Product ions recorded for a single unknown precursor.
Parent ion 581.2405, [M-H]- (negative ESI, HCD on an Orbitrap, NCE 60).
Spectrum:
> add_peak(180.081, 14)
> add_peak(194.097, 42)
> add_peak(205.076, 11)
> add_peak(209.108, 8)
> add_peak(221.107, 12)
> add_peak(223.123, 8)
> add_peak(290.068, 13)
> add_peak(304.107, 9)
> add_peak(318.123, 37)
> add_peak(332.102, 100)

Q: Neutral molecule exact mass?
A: 582.2478
Q: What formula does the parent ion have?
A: C33H33N4O6-
Q: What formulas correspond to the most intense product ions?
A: 223.123 C15H15N2-, 209.108 C14H13N2-, 194.097 C14H12N-, 180.081 C13H10N-
Q: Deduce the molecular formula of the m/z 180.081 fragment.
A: C13H10N-
Q: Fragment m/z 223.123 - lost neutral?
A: C18H18N2O6
Q: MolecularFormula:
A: C33H34N4O6
Q: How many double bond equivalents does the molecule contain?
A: 19
Q: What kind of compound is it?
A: Indoles and derivatives / Pyrroloindoles
Q: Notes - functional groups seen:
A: lactam, alcohol, methoxy, aniline nitrogen, benzene ring, indole, piperazine
Q: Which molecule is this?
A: Okaramine D
Q: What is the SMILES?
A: COC1C2(O)C(=O)N3C=CC(C)(C)c4[nH]c5ccccc5c4C=C3C(=O)N2C23C(CO)C(C)(C)N2c2ccccc2C13O
Q: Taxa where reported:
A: Penicillium simplicissimum
